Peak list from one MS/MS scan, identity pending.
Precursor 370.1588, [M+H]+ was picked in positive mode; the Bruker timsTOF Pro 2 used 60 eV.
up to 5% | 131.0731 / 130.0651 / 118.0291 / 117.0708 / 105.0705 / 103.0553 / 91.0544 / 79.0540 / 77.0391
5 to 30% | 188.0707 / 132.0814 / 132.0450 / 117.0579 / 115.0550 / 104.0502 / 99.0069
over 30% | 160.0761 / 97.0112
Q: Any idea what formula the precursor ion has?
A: C20H24N3O2S+
Q: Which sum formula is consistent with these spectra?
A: C20H23N3O2S
Q: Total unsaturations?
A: 11
Q: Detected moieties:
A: amide, lactam, tertiary amine, benzene ring, piperazine, thiophene
Q: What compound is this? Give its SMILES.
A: O=C(c1cccc(N2CCCC2=O)c1)N1CCN(Cc2ccsc2)CC1
Q: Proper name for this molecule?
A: 1-(3-{4-[(thiophen-3-yl)methyl]piperazine-1-carbonyl}phenyl)pyrrolidin-2-one
